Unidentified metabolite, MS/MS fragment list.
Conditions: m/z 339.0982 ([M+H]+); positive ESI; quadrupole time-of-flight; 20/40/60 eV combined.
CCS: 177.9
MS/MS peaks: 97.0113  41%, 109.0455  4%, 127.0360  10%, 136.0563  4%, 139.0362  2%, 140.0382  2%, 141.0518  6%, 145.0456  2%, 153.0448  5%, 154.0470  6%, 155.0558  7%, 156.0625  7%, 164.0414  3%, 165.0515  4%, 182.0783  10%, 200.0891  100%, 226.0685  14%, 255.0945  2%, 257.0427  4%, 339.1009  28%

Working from [M+H]+: M = 339.0982 - 1.0073 = 338.0909 Da.
Of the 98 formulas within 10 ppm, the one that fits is C16H16F2N2O2S (+2.6 ppm, RDBE 9).
Taking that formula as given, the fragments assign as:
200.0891 C10H12F2NO+, loss of C6H5NOS
182.0783 C10H10F2N+, loss of C6H7NO2S
165.0515 C10H7F2+, loss of C6H10N2O2S
156.0625 C8H8F2N+, loss of C8H9NO2S
154.0470 C8H6F2N+, loss of C8H11NO2S
141.0518 C8H7F2+, loss of C8H10N2O2S
136.0563 C8H7FN+, loss of C8H10FNO2S
127.0360 C7H5F2+, loss of C9H12N2O2S
Bond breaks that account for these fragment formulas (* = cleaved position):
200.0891 *N1CCOC(c2ccc(F)c(F)c2)C1
141.0518 *CC(*)c1ccc(F)c(F)c1
127.0360 *C(*)c1ccc(F)c(F)c1
Correct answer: O=C(NCc1ccsc1)N1CCOC(c2ccc(F)c(F)c2)C1 with formula C16H16F2N2O2S
